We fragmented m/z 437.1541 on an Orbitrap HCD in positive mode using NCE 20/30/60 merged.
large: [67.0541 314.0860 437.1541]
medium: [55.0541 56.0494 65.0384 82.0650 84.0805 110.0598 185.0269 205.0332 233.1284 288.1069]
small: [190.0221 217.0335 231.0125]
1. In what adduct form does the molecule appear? [M+H]+
2. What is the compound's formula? C19H19F3N6O3
3. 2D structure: COc1ccccc1NC(=O)N1CCC(COc2ccc3nnc(C(F)(F)F)n3n2)C1
